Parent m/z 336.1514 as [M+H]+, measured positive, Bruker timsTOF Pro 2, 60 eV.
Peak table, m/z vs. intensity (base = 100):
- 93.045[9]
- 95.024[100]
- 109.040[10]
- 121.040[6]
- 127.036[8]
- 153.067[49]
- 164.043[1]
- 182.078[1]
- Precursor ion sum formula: C17H20F2N3O2+
- MS2 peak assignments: 153.067 C7H9N2O2+, 127.036 C7H5F2+, 109.040 C5H5N2O+, 95.024 C4H3N2O+, 93.045 C5H5N2+
- Which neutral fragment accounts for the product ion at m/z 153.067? C10H11F2N
- Which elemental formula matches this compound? C17H19F2N3O2
- Identify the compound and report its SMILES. COCCn1ccc(C(=O)N2CCC(c3c(F)cccc3F)C2)n1
